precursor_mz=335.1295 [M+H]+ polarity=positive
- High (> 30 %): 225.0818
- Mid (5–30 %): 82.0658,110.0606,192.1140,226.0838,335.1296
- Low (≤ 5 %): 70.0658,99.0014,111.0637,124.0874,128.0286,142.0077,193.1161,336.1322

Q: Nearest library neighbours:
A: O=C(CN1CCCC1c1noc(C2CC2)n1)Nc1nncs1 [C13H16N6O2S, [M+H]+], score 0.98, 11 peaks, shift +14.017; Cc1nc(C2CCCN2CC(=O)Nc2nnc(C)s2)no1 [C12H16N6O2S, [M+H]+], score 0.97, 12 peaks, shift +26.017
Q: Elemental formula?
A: C14H18N6O2S
Q: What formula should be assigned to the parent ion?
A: C14H19N6O2S+
Q: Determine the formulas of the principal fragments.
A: 225.0818 C9H13N4OS+, 192.1140 C10H14N3O+, 110.0606 C6H8NO+
Q: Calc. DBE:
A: 9
Q: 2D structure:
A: Cc1nnc(NC(=O)CN2CCCC2c2noc(C3CC3)n2)s1
Q: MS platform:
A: Bruker timsTOF Pro 2
Q: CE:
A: stepped 20/40/60 eV
Q: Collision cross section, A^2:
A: 180.1
